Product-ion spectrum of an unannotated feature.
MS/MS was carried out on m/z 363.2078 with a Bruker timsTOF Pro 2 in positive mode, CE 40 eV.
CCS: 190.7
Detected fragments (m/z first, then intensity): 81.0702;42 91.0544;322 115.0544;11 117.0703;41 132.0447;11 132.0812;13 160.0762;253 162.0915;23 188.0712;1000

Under [M+H]+, neutral M equals 363.2078 - 1.0073 = 362.2005 Da.
Accurate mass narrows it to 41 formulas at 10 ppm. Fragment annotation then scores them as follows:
C20H27FN2O3 -0.1 ppm, 99%
C23H26N2O2 +3.0 ppm, 99%
C20H30N2O2S -6.3 ppm, 99%
Coverage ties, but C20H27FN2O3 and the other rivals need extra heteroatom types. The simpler C23H26N2O2 is right (+3.0 ppm; RDBE 12).
Main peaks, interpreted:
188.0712 C11H10NO2+, loss of C12H17N
160.0762 C10H10NO+, loss of C13H17NO
117.0703 C9H9+, loss of C14H18N2O2
91.0544 C7H7+, loss of C16H20N2O2
81.0702 C6H9+, loss of C17H18N2O2
Confirmed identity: 3-(2-oxopyrrolidin-1-yl)-N-[(1-phenylcyclopentyl)methyl]benzamide, C23H26N2O2, O=C(NCC1(c2ccccc2)CCCC1)c1cccc(N2CCCC2=O)c1
